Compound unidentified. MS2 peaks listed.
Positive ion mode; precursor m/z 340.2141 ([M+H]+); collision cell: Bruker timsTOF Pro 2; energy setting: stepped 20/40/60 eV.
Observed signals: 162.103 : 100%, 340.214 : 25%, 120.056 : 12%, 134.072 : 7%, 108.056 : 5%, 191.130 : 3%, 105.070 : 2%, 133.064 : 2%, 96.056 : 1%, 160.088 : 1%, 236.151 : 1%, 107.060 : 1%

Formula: C19H25N5O
Smiles: CC(NC(=O)CNCC1CCCN1c1cccnn1)c1ccccc1
